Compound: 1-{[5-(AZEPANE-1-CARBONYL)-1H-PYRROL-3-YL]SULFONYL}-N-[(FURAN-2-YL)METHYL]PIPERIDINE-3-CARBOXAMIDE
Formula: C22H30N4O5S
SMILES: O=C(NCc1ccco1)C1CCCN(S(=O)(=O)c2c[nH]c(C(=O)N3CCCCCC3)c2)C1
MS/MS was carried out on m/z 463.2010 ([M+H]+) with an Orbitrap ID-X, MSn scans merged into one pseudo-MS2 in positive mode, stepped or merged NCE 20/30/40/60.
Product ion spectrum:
strong: [81.0333 [C5H5O+]]
medium: [338.1534 [C16H24N3O3S+]; 273.1597; 255.0797 [C11H15N2O3S+]; 207.1129 [C11H15N2O2+]; 174.0551 [C10H8NO2+]; 126.0912 [C7H12NO+]; 100.1120 [C6H14N+]; 98.0964 [C6H12N+]; 84.0807 [C5H10N+]; 83.0854 [C6H11+]; 55.0542 [C4H7+]; 53.0385 [C4H5+]]
weak: [463.2012 [C22H31N4O5S+]; 395.1748 [C18H27N4O4S+]; 366.1480 [C17H24N3O4S+]; 335.1060 [C16H19N2O4S+]; 271.0747 [C11H15N2O4S+]; 129.1022 [C6H13N2O+]; 124.0393 [C6H6NO2+]]
